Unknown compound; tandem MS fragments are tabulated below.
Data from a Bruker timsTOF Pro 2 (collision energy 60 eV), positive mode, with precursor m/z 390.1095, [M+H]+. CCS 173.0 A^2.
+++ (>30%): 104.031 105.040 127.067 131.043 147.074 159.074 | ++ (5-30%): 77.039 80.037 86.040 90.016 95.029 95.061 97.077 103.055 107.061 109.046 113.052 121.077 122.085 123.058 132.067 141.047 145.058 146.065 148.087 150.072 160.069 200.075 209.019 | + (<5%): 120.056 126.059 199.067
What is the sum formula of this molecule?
C16H18F3N3O3S
Structure, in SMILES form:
Cc1nn(C)c(S(=O)(=O)N2CCOCC2c2cccc(F)c2)c1C(F)F
What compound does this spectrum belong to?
4-{[4-(difluoromethyl)-1,3-dimethyl-1H-pyrazol-5-yl]sulfonyl}-3-(3-fluorophenyl)morpholine
